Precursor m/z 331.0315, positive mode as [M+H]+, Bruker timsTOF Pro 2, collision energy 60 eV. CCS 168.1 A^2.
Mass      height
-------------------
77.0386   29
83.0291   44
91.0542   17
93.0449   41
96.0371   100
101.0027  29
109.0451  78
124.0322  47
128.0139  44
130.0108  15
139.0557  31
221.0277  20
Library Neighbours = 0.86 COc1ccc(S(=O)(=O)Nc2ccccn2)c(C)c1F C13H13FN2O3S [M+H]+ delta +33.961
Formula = C13H12ClFN2O3S
Diagnostic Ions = 109.0451 = fluorobenzyl; 77.0386 = phenyl
Smiles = COc1ccc(S(=O)(=O)Nc2ncccc2Cl)c(C)c1F
Name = N-(3-chloropyridin-2-yl)-3-fluoro-4-methoxy-2-methylbenzene-1-sulfonamide
